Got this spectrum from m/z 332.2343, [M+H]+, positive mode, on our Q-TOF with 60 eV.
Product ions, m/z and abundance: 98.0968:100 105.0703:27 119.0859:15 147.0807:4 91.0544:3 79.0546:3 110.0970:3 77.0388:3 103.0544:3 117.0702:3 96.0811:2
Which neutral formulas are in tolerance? C19H29N3O2 (+3.2 ppm), C12H26FN9O (+7.8 ppm), C16H30F5N (-8.5 ppm), C24H29N (-9.0 ppm); 13 CHNOPSFCl formulas within 10 ppm
What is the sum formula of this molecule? C19H29N3O2
Any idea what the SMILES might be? C1CC(CNC)CCN1C(=O)CNC(=O)CCc1ccc(C)cc1
